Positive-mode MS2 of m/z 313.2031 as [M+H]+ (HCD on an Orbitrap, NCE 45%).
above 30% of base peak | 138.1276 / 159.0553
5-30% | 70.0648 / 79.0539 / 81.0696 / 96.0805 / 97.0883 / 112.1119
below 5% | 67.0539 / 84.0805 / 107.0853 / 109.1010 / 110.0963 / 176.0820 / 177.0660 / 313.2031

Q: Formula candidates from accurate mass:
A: C18H24N4O (+2.6 ppm), C16H29N2O2P (-2.7 ppm), C8H25FN10S (-3.3 ppm), C8H22F2N10O (+3.9 ppm); 11 CHNOPSFCl formulas within 5 ppm
Q: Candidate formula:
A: C18H24N4O
Q: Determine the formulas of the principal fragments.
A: 159.0553 C9H7N2O+; 138.1276 C9H16N+; 70.0648 C4H8N+
Q: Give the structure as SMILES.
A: c1cccc2c(C(=O)NC3CC4CCCC(C3)N4C)nn(C)c12
Q: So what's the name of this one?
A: granisetron
